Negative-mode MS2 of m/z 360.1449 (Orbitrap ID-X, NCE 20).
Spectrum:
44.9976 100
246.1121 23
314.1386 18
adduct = [M+HCOO]-
neutral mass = 315.1471
formula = C18H21NO4
fragments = 314.1386 C18H20NO4-
neutral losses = CH2O2 (formic acid from the adduct) to 314.1386
smiles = CCOc1ccc(C(=O)NCC(O)(c2ccco2)C2CC2)cc1
